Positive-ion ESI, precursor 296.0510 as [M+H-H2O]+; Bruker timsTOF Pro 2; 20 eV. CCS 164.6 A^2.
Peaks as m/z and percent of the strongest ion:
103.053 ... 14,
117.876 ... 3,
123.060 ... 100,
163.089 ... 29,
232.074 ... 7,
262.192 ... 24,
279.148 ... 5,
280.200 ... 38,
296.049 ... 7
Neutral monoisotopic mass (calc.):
313.0533
Formula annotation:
C12H12FN3O4S
RDB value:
8
Q: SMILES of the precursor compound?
O=C(O)c1cn[nH]c1S(=O)(=O)NCCc1ccccc1F
